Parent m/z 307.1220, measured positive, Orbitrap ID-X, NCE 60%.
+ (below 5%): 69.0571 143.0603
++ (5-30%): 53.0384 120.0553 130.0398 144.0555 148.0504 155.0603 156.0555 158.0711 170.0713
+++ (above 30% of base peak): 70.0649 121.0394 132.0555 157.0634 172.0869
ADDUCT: [M+H]+
NEUTRAL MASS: 306.1150
DIAGNOSTIC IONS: 70.0649 = pyrrolinium (proline/pyrrolidine immonium)
FORMULA: C14H18N4O2S
SMILES: N(C)(C1CCN(c2ccc(C#N)cn2)C1)S(=O)(=O)C1CC1
